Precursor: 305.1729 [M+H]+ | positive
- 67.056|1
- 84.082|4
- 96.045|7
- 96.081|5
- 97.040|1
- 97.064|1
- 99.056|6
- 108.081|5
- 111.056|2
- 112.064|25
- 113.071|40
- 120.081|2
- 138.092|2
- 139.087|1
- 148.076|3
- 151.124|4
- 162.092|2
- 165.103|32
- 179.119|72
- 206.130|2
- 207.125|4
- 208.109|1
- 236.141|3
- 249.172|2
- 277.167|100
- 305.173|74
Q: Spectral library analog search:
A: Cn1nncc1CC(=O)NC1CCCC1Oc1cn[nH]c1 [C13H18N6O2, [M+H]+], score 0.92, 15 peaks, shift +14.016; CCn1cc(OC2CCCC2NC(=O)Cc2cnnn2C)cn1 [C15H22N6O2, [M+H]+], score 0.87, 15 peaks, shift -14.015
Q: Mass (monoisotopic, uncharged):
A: 304.1648
Q: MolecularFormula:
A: C14H20N6O2
Q: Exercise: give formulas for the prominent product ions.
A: 165.103 C9H13N2O+, 113.071 C5H9N2O+, 96.045 C5H6NO+
Q: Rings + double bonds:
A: 8
Q: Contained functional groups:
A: amide, pyrazole
Q: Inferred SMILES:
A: Cn1cc(OC2CCCC2NC(=O)Cc2cnnn2C)cn1
Q: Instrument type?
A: Bruker timsTOF Pro 2
Q: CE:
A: 20 eV
Q: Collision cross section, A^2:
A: 166.4
